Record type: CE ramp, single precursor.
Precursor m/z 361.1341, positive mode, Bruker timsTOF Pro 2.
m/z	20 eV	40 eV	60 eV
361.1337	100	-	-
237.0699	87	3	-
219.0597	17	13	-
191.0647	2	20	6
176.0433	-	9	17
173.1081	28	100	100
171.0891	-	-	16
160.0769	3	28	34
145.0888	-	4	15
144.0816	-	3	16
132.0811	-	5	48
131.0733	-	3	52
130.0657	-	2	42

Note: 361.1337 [C17H21N4O3S+] is the top peak at low CE, replaced by 173.1081 [C11H13N2+] once the energy is high.
adduct	[M+H]+
formula	C17H20N4O3S
smiles	C(c1noc(CCC)n1)S(=O)(=O)c1nccn1-c1cc(C)cc(C)c1
